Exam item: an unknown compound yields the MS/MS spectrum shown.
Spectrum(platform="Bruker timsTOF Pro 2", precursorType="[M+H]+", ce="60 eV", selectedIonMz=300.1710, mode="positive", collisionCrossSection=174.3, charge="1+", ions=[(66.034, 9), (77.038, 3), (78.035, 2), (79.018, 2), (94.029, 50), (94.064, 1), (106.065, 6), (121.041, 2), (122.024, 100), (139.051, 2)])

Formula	C17H21N3O2
Smiles	CC(C)C(CNC(=O)c1ccc(O)nc1)Nc1ccccc1
